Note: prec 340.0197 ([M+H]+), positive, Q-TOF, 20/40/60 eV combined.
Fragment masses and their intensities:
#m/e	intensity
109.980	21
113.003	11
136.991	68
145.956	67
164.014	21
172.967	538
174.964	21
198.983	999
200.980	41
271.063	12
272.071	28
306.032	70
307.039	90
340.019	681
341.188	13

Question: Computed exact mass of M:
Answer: 339.0112
Question: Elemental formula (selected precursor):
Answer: C13H12Cl2N5S+
Question: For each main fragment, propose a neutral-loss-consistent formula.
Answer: 198.983 C8H5Cl2N2+
Question: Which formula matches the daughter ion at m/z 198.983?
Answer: C8H5Cl2N2+
Question: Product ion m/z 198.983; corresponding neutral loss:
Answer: C5H7N3S
Question: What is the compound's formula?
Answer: C13H11Cl2N5S
Question: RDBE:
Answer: 10
Question: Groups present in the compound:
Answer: aniline nitrogen, thioether, pyridine, imidazole, pyrimidine, aryl chloride
Question: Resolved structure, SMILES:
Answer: Cc1cc(N)nc(SCc2cn3cc(Cl)cc(Cl)c3n2)n1
